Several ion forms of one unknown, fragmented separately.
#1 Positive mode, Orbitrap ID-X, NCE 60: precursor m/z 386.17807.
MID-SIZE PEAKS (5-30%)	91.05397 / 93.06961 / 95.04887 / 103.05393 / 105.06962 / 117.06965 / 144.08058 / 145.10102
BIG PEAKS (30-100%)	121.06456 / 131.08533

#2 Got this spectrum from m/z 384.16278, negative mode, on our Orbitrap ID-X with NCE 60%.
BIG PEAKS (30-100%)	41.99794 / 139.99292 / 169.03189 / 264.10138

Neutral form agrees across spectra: 385.1708 from 386.17807 as [M+H]+; 385.1701 from 384.16278 as [M-H]-.
Q: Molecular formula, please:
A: C22H27NO3S
Q: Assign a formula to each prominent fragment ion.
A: from the [M+H]+ precursor, 145.10102 C11H13+; 144.08058 C10H10N+; 131.08533 C10H11+; 117.06965 C9H9+; 91.05397 C7H7+
Q: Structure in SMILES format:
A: CCS(=O)(=O)c1ccc(C(C)NC(=O)C2(c3cccc(C)c3)CCC2)cc1
